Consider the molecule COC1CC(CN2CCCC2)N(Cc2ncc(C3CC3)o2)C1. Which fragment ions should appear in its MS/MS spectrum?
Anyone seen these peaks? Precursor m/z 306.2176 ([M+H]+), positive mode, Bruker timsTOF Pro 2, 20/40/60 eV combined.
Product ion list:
above 30% of base peak: 122.0606 235.1449 306.2182
5-30%: 67.0550 94.0658 98.0606 113.0840 126.0919 128.1075 203.1184
below 5%: 82.0658 84.0816 96.0814 114.0916 194.1060 197.1654
